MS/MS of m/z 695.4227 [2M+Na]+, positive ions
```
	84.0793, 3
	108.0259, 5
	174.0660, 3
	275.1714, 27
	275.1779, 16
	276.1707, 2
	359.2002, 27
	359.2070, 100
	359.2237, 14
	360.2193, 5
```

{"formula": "C17H28N4O3", "smiles": "COCCC1(CNC(=O)NC2(c3noc(C)n3)CCCC2)CCC1", "instrument": "Bruker timsTOF Pro 2", "collision_energy": "60 eV", "ccs": "263.5"}
